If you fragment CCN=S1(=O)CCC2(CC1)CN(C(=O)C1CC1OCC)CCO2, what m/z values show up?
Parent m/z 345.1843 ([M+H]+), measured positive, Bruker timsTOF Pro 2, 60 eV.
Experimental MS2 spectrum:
    77.039 | 0.07 <C6H5+>
    79.055 | 0.10 <C6H7+>
    80.050 | 0.07 <C5H6N+>
    82.066 | 0.09 <C5H8N+>
    84.021 | 0.04 <C4H4O2+>
    85.029 | 1.00 <C4H5O2+>
    91.055 | 0.06 <C7H7+>
    94.066 | 0.10 <C6H8N+>
    96.045 | 0.06 <C5H6NO+>
    96.081 | 0.08 <C6H10N+>
    98.061 | 0.10 <C5H8NO+>
    106.065 | 0.06 <C7H8N+>
    108.081 | 0.12 <C7H10N+>
    110.060 | 0.14 <C6H8NO+>
    111.068 | 0.05 <C6H9NO+>
    112.076 | 0.23 <C6H10NO+>
    122.061 | 0.04 <C7H8NO+>
    124.076 | 0.07 <C7H10NO+>
    126.092 | 0.06 <C7H12NO+>
    136.075 | 0.05 <C8H10NO+>
CCS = 184.8
